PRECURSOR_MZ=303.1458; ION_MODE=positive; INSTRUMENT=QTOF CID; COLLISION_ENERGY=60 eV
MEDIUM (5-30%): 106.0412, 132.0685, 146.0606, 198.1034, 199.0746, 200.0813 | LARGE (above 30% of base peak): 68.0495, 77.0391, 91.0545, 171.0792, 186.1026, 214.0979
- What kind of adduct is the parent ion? [M+H]+
- Molecular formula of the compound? C15H18N4O3
- Assigned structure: COc1cc(-c2noc(CNC3(C(N)=O)CC3)n2)ccc1C
